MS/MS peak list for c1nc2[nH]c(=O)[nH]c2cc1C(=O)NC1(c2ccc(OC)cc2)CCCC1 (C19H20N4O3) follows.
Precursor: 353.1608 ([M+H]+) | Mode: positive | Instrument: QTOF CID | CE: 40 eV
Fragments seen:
MAJOR: 179.057 [C7H7N4O2+]
MODERATE: 136.051 [C6H6N3O+],134.035 [C6H4N3O+]
MINOR: 175.113 [C12H15O+],162.030 [C7H4N3O2+],121.066 [C8H9O+]
CCS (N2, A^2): 193.1
